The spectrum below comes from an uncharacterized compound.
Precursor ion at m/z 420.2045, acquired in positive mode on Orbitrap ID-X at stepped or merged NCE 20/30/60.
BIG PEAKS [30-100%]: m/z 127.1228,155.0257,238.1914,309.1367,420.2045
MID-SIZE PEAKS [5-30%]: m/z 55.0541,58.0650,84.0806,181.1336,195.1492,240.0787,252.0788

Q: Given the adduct [M+H]+, what is the neutral mass? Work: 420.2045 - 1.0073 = 419.1972 Da.
Elemental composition C22H30ClN3O3 (-0.8 ppm, RDBE 9), picked from 55 formulas within 5 ppm.
Sub-formulas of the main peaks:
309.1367 C16H22ClN2O2+, loss of C6H9NO
252.0788 C13H15ClNO2+, loss of C9H16N2O
240.0787 C12H15ClNO2+, loss of C10H16N2O
238.1914 C13H24N3O+, loss of C9H7ClO2
155.0257 C8H8ClO+, loss of C14H23N3O2
127.1228 C7H15N2+, loss of C15H16ClNO3
84.0806 C5H10N+, loss of C17H21ClN2O3
58.0650 C3H8N+, loss of C19H23ClN2O3
55.0541 C4H7+, loss of C18H24ClN3O3
Spectrum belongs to 3-{4-[2-(3-CHLORO-4-METHOXYPHENYL)ACETYL]-1,4-DIAZEPAN-1-YL}-1-(CYCLOPROPYLMETHYL)PYRROLIDIN-2-ONE (C22H30ClN3O3); structure given as COc1ccc(CC(=O)N2CCCN(C3CCN(CC4CC4)C3=O)CC2)cc1Cl.
